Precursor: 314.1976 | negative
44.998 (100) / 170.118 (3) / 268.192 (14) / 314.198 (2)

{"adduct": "[M+HCOO]-", "candidate_formulas": "C15H27NO3 (+1.1 ppm)", "formula": "C15H27NO3", "precursor_ion": "C16H28NO5-", "fragments": "268.192 C15H26NO3-; 170.118 C9H16NO2-", "groups": "amide; alcohol", "smiles": "CC(NC(=O)CC1(O)CCCCC1)C1CCOCC1", "instrument": "Orbitrap ID-X", "collision_energy": "NCE 15%"}
